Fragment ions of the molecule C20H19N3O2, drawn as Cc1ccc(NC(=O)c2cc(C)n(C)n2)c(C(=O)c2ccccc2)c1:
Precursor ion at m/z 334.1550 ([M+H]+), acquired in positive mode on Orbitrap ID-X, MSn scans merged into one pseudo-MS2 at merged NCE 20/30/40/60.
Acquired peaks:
minor (below 5%) | 51.0229 56.0494 65.0385 105.0333
intermediate (5-30%) | 42.0338 54.0338 91.0541 212.1182 316.1444 334.1548
dominant (above 30% of base peak) | 123.0552 141.0656
